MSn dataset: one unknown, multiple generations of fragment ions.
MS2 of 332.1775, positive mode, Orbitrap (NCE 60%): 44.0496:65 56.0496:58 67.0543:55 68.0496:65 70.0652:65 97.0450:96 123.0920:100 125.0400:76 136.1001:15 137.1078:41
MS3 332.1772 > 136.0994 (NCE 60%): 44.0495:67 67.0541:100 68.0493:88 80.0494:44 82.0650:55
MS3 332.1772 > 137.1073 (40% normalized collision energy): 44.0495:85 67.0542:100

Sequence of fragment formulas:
C18H23FN3O2+ -(C10H11FNO2)-> C8H12N2+
C18H23FN3O2+ -(C10H10FNO2)-> C8H13N2+
ADDUCT	[M+H]+
FORMULA	C18H22FN3O2
SMILES	N#CC1CCC(N2CCN(C(=O)COc3ccc(F)cc3)CC2)C1
